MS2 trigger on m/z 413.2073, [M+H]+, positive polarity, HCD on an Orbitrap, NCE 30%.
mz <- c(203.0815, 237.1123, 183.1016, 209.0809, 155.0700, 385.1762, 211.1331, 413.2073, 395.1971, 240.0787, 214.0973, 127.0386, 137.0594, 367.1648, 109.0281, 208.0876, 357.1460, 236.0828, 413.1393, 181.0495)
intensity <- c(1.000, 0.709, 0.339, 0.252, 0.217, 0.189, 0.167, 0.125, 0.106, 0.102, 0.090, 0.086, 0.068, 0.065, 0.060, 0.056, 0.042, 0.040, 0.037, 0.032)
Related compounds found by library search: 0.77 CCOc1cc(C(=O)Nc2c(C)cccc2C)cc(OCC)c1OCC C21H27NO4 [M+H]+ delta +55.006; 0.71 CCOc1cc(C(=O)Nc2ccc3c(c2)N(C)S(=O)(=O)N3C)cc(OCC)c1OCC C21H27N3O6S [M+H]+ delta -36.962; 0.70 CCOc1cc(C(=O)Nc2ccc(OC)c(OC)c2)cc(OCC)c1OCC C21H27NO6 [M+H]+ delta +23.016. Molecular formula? C23H28N2O5. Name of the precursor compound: 3,4,5-triethoxy-N-[3-(2-oxopyrrolidin-1-yl)phenyl]benzamide. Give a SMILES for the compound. CCOc1cc(C(=O)Nc2cccc(N3CCCC3=O)c2)cc(OCC)c1OCC.
